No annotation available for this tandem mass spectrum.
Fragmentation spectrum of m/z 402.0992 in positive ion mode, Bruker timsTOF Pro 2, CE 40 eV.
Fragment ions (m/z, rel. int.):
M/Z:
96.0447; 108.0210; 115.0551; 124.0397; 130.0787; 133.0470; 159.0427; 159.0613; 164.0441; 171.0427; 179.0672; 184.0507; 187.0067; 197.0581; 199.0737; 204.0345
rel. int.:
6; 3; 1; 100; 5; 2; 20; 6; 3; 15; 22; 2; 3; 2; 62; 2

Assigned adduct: [M+H]+. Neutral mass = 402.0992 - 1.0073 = 401.0919 Da.
Formula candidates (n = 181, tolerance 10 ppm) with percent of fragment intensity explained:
C15H19F4NO5S -0.2 ppm, 100%
C21H12FN5O3 -1.2 ppm, 100%
C16H12F5N5O2 +2.0 ppm, 100%
C18H18F3NO4S +2.6 ppm, 100%
Fragments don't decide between C18H18F3NO4S and C21H12FN5O3 here. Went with C18H18F3NO4S (+2.6 ppm, RDBE 9).
So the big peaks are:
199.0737 C11H10F3+, loss of C7H9NO4S
187.0067 C7H7O4S+, loss of C11H12F3N
179.0672 C11H9F2+, loss of C7H10FNO4S
171.0427 C9H6F3+, loss of C9H13NO4S
159.0427 C8H6F3+, loss of C10H13NO4S
124.0397 C6H6NO2+, loss of C12H13F3O2S
108.0210 C6H4O2+, loss of C12H15F3NO2S
96.0447 C5H6NO+, loss of C13H13F3O3S
Cleaved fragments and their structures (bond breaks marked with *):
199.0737 *C1(c2cccc(C(F)(F)F)c2)CCC1
187.0067 *C(=O)c1ccc(CS(C)(=O)=O)o1
124.0397 *Cc1ccc(C(=O)N*)o1
108.0210 *Cc1ccc(C(*)=O)o1
Confirmed: CS(=O)(=O)Cc1ccc(C(=O)NC2(c3cccc(C(F)(F)F)c3)CCC2)o1 (C18H18F3NO4S).
